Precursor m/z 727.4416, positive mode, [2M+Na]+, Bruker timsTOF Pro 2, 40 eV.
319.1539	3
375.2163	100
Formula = C21H28N4O
Precursor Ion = C42H56N8NaO2+
Fragments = 375.2163 C21H28N4NaO+
Rdbe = 10
Smiles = Cc1ccccc1C1CC(N(C(=O)c2cn(C(C)(C)C)nn2)C2CC2)C1
